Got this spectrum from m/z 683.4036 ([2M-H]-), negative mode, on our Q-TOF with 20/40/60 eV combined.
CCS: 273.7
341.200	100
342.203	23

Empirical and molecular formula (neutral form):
C19H26N4O2
